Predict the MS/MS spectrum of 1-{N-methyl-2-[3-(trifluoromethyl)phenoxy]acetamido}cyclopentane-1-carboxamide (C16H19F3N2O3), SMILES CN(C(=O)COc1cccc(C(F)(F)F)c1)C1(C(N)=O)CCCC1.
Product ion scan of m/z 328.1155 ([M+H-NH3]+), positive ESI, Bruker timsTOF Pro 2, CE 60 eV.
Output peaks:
95.030 (5), 98.097 (26), 110.097 (19), 127.036 (23), 145.027 (100), 147.043 (5), 173.033 (5), 175.037 (5)
Ion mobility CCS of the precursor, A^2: 169.4
